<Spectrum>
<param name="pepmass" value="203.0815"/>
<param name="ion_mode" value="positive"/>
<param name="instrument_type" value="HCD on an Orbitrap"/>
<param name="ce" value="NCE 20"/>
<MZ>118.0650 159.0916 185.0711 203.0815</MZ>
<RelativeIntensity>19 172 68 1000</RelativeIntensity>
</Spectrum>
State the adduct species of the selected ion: [M+H]+
What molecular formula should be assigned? C11H10N2O2
Exercise: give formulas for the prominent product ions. 185.0711 C11H9N2O+; 159.0916 C10H11N2+
Please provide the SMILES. Cc1nn(-c2ccccc2)cc1C(=O)O
